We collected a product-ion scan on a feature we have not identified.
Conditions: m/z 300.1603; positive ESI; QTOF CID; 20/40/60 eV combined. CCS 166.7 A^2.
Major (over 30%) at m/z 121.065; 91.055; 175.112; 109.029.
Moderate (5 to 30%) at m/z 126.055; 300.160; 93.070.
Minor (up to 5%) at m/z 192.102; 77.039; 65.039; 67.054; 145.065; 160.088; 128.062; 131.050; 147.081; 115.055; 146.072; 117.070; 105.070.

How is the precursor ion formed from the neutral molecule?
[M+H]+
Annotated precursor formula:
C18H22NO3+
Assignment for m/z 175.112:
C12H15O+
Fingerprint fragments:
77.039 = phenyl
Identify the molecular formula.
C18H21NO3
Putative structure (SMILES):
COc1ccccc1C1(CNC(=O)c2occc2C)CCC1
